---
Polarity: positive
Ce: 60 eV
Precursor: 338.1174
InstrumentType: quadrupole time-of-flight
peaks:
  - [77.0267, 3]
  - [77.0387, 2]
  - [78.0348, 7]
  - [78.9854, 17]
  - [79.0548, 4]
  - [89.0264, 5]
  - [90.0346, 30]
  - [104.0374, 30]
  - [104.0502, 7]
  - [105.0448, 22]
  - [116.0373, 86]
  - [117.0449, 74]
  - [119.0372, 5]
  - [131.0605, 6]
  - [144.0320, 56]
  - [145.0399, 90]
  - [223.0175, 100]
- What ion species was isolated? [M+H]+
- Anyone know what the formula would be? C15H19N3O4S
- What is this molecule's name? 3-methanesulfonyl-N-[(oxan-2-yl)methyl]imidazo[1,5-a]pyridine-1-carboxamide
- 2D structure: CS(=O)(=O)c1nc(C(=O)NCC2CCCCO2)c2ccccn12
